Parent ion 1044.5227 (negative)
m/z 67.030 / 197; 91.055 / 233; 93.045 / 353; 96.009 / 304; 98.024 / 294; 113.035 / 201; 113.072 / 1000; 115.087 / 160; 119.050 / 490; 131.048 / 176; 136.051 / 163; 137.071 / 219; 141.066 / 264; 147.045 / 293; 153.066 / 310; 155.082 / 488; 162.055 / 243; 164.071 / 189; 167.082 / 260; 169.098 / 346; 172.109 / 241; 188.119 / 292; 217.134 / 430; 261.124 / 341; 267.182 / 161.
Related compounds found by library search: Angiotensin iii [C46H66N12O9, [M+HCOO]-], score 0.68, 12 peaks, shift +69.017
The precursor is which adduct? [M-H]-
Give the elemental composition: C50H71N13O12
Which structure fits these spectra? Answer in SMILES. CCC(C)C(NC(=O)C(Cc1ccc(O)cc1)NC(=O)C(NC(=O)C(CCCN=C(N)N)NC(=O)C(N)CC(=O)O)C(C)C)C(=O)NC(Cc1cnc[nH]1)C(=O)N1CCCC1C(=O)NC(Cc1ccccc1)C(=O)O
Compound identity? Angiotensin ii
Instrument: Orbitrap ID-X, MSn scans merged into one pseudo-MS2
Which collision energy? NCE 20/30/40/60 merged
